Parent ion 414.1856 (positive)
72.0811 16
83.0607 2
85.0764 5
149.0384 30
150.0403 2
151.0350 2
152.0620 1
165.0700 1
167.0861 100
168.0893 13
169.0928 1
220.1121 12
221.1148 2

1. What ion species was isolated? [M+H]+
2. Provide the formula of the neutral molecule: C22H27N3O3S
3. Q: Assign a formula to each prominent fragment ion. 220.1121 C16H14N+, 167.0861 C13H11+, 85.0764 C4H9N2+, 72.0811 C4H10N+
4. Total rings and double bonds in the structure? 11
5. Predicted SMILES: O=C(Cc1ccc(-c2ccccc2)cc1)N1CCN(S(=O)(=O)N2CCCC2)CC1
6. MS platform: Bruker timsTOF Pro 2
7. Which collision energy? 40 eV
8. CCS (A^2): 205.1
